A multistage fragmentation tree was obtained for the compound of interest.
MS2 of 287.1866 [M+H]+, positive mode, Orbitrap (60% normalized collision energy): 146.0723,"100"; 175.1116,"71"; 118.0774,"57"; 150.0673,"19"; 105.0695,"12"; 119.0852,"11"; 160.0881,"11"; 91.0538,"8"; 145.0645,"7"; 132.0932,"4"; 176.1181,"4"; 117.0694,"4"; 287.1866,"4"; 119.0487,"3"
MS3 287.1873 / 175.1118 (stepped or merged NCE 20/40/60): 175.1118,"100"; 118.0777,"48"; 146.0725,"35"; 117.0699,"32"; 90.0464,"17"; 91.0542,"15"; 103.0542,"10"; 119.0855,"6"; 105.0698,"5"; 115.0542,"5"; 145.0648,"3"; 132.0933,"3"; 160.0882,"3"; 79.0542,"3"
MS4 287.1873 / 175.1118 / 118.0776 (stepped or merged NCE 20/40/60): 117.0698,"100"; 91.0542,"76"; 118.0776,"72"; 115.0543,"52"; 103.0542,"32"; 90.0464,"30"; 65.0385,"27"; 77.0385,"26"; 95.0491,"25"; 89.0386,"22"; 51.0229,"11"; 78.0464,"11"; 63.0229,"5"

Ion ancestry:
C16H23N4O+, minus C4H8N4 gives C12H15O+, minus C3H5O gives C9H10+
FORMULA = C16H22N4O
SMILES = CCn1cnnc1NC(=O)c1ccc(C(C)(C)CC)cc1
